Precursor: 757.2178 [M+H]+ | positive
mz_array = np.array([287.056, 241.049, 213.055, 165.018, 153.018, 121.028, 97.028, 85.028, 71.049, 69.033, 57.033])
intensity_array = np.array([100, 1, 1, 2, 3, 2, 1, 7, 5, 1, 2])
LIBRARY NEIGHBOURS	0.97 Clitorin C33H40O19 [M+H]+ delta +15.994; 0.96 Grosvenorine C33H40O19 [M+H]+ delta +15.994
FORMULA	C33H40O20
RDBE	14
CLASS	Flavonoid glycosides
NP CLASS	Shikimates and Phenylpropanoids; Flavonoids
GROUPS	phenol, alcohol, glycoside, benzene ring
SMILES	CC1OC(OC2C(Oc3c(-c4ccc(O)cc4)oc4cc(OC5OC(CO)C(O)C(O)C5O)cc(O)c4c3=O)OC(CO)C(O)C2O)C(O)C(O)C1O
NAME	Kaempferol 3-O-neohesperidoside 7-O-glucoside
REPORTED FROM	Blackstonia perfoliata, Allium ursinum, Allium neapolitanum
INSTRUMENT	Orbitrap ID-X
COLLISION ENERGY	60% (normalized)
